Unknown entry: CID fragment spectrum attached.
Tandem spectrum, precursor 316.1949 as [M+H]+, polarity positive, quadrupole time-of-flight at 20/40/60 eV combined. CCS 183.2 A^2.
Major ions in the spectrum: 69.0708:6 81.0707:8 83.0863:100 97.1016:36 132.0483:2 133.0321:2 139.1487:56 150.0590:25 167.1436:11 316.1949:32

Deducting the [M+H]+ adduct from the precursor gives 316.1949 - 1.0073 = 315.1876 Da.
Of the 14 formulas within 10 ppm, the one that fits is C16H29NO3S (+2.6 ppm, RDBE 3).
Consistent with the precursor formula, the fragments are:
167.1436 C11H19O+, loss of C5H11NO2S
150.0590 C5H12NO2S+, loss of C11H18O
139.1487 C10H19+, loss of C6H11NO3S
97.1016 C7H13+, loss of C9H17NO3S
83.0863 C6H11+, loss of C10H19NO3S
81.0707 C6H9+, loss of C10H21NO3S
69.0708 C5H9+, loss of C11H21NO3S
Structural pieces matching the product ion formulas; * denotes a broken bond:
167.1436 *C(=O)C1CCC(CCCC)CC1
150.0590 *NCCC1CS(=O)(=O)C1
139.1487 *C1CCC(CCCC)CC1
81.0707 *C1CCC(*)CC1
Structure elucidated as CCCCC1CCC(C(=O)NCCC2CS(=O)(=O)C2)CC1; its formula is C16H29NO3S.
